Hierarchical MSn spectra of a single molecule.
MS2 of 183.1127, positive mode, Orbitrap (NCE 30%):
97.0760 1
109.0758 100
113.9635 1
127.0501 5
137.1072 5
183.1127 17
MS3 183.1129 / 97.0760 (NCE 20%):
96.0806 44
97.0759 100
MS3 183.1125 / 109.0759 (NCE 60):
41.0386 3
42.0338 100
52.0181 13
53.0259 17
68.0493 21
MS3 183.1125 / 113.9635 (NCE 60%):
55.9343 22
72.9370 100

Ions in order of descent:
C9H15N2O2+, minus C4H6O2 gives C5H9N2+
C9H15N2O2+, minus C3H6O2 gives C6H9N2+
- Precursor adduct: [M+H]+
- Give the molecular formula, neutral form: C9H14N2O2
- Enter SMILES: Cc1n[nH]c(C)c1CC(C)C(=O)O
